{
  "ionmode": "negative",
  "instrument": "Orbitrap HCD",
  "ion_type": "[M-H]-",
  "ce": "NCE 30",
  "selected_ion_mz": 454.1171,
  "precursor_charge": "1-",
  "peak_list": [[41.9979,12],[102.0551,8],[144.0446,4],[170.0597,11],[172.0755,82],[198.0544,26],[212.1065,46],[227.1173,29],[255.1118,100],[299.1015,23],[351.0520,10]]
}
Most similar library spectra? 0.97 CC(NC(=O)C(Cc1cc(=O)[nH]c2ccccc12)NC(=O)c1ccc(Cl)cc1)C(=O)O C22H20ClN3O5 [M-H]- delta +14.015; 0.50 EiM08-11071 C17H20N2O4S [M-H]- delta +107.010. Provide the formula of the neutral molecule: C23H22ClN3O5. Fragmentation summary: 41.9979 CNO-. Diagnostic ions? 41.9979 = cyanate. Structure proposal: CCC(NC(=O)C(Cc1cc(=O)[nH]c2ccccc12)NC(=O)c1ccc(Cl)cc1)C(=O)O.
